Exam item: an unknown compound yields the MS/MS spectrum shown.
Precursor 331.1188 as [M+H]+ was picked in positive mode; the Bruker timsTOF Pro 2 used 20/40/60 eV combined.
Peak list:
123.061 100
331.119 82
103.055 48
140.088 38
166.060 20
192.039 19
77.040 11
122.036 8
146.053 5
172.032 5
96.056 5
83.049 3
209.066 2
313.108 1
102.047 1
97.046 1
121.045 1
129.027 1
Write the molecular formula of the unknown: C14H14F4N4O. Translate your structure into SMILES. c1cc(NC(=O)NCCc2cccc(F)c2)nn1CC(F)(F)F.
